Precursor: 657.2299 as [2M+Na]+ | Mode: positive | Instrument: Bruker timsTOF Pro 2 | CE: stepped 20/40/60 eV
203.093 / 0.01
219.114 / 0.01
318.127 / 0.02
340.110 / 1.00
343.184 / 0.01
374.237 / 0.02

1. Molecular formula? C16H19N3O2S
